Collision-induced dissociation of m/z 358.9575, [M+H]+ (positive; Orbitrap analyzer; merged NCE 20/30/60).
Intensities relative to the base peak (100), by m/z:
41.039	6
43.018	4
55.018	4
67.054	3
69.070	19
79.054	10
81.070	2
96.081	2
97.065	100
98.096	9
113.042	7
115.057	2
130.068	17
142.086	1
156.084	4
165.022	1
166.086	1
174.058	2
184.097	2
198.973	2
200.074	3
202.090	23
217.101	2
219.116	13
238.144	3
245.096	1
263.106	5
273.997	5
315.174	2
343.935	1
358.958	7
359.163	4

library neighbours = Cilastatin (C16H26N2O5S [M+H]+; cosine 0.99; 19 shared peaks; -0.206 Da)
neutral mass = 357.9501
formula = C14H9Cl3N2OS
